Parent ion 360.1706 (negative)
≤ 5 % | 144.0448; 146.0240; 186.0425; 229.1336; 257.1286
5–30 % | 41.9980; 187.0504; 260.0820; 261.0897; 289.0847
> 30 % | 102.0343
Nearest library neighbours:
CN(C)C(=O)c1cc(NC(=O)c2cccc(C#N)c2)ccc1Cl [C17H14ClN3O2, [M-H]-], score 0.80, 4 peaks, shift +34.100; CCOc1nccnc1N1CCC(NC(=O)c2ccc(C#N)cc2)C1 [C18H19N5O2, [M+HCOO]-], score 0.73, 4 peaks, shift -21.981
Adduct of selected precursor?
[M-H]-
MONOISOTOPIC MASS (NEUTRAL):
361.1790
Possible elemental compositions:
C12H21F2N9O2 (-2.1 ppm), C22H23N3O2 (-3.2 ppm), C13H30F2N3O2PS (+4.0 ppm); 27 CHNOPSFCl formulas within 5 ppm
Elemental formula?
C22H23N3O2
Interpreted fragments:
289.0847 C17H11N3O2-, 260.0820 C16H10N3O-, 257.1286 C15H17N2O2-, 187.0504 C10H7N2O2-, 102.0343 C7H4N-, 41.9980 CNO-
Which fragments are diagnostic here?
41.9980 = cyanate
Functional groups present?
amide; lactam; nitrile; benzene ring
Write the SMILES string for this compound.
CC(C)CCN1C(=O)CCc2cc(NC(=O)c3ccc(C#N)cc3)ccc21
Instrument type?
Orbitrap ID-X
Which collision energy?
NCE 60
